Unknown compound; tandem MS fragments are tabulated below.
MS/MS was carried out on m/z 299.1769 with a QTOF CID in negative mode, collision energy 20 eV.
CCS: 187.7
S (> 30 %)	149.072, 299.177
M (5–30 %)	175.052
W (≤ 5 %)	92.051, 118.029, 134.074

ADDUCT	[M-H]-
NEUTRAL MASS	300.1838
FORMULA	C18H24N2O2
RDBE	8
SMILES	CNC(=O)c1cccc(NC(=O)C2C(C=C(C)C)C2(C)C)c1
